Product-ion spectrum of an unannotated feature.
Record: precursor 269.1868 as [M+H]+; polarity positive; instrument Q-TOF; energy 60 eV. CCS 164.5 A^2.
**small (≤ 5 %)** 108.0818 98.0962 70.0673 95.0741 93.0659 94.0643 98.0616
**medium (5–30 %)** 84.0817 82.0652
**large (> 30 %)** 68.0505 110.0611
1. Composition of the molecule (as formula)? C14H24N2O3
2. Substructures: methoxy; tertiary amine; morpholine
3. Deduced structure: COCC1CN(Cc2c(C)noc2C)CC(C)(C)O1
